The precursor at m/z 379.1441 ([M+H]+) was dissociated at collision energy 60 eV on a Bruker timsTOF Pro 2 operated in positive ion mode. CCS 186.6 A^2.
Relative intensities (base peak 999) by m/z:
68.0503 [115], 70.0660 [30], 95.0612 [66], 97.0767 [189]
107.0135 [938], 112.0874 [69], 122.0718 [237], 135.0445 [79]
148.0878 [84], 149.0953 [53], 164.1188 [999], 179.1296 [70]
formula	C17H22N4O4S
smiles	n1c(C(C)C)nn2c1C(NS(=O)(=O)c1cccc3c1OCCO3)CCC2
